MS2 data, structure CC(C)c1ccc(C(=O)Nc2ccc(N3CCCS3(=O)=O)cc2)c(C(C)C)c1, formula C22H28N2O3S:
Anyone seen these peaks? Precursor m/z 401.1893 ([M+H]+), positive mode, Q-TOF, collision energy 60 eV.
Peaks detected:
91.055   15 = C7H7+, 115.055   8 = C9H7+, 117.070   6 = C9H9+, 119.086   10 = C9H11+, 127.054   6 = C10H7+, 128.062   21 = C10H8+, 129.070   100 = C10H9+, 131.049   8, 133.101   7, 141.070   12, 143.086   20 = C11H11+, 146.073   11 = C10H10O+, 147.082   37 = C10H11O+, 155.086   6 = C12H11+, 156.094   79 = C12H12+, 159.081   7, 171.117   53 = C13H15+, 173.096   14 = C12H13O+, 174.104   36 = C12H14O+, 189.128   52 = C13H17O+
CCS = 211.3
